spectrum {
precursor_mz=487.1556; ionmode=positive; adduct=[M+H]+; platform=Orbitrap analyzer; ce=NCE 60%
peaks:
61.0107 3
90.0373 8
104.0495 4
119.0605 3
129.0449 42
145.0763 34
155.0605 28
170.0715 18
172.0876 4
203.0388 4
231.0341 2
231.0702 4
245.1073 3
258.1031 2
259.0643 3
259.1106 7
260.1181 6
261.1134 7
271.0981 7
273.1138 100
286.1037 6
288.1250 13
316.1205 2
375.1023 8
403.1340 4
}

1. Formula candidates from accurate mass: C19H27ClF4N4O2S (+0.8 ppm), C25H22N6O3S (+1.9 ppm), C15H34ClF2N4O3PS2 (+3.4 ppm); 200 CHNOPSFCl formulas within 5 ppm
2. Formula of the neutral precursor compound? C25H22N6O3S
3. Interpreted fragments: 403.1340 C21H19N6OS+, 375.1023 C19H15N6OS+, 260.1181 C17H14N3+, 231.0702 C11H11N4S+, 155.0605 C10H7N2+, 145.0763 C9H9N2+, 104.0495 C7H6N+, 61.0107 C2H5S+
4. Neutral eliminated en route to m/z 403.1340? C4H4O2
5. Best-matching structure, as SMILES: CCSc1nnc2c(n1)OC(c1cn(C(C)=O)nc1-c1ccccc1)N(C(C)=O)c1ccccc1-2
